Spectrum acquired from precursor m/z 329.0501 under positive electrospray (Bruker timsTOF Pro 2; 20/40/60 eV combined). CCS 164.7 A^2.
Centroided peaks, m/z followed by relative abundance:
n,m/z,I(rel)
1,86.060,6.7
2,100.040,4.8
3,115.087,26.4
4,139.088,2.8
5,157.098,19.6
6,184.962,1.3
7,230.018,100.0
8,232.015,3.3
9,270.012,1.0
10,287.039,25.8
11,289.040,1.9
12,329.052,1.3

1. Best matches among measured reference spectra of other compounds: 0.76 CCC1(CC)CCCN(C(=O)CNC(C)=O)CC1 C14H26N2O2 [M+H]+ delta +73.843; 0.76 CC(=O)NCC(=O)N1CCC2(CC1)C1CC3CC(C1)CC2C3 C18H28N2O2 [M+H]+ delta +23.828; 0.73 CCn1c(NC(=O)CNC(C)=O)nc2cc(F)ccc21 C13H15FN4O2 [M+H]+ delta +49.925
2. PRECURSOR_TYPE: [M+H]+
3. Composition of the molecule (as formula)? C13H17BrN2O3
4. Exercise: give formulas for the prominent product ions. 287.039 C11H16BrN2O2+, 230.018 C9H13BrNO+, 115.087 C5H11N2O+
5. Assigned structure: CC(=O)NCC(=O)NCC(C)Oc1ccccc1Br
